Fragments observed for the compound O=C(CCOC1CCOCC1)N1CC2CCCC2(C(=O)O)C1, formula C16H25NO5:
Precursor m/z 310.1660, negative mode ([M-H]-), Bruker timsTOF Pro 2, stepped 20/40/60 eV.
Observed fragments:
big peaks, above 30% of base peak | 154.0876 / 310.1665
mid-size peaks, 5-30% | 208.0976
small peaks, below 5% | 101.0600 / 152.1083 / 164.1082 / 266.1757
